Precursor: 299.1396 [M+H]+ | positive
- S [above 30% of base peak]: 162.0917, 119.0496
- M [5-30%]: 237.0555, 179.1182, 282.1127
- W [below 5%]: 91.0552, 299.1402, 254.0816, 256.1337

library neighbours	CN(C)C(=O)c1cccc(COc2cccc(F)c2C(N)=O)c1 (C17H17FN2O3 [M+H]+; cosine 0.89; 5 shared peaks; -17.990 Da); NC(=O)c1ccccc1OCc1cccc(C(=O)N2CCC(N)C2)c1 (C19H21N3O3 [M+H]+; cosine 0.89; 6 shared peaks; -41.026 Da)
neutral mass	298.1317
candidate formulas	C10H18N8OS (-0.4 ppm), C17H18N2O3 (+1.9 ppm), C15H23O4P (-3.6 ppm), C11H20F2N2O5 (-5.7 ppm); 33 CHNOPSFCl formulas within 10 ppm
formula	C17H18N2O3
smiles	CN(C)C(=O)c1cccc(COc2ccccc2C(N)=O)c1
instrument	Bruker timsTOF Pro 2
collision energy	20 eV
ccs	162.7
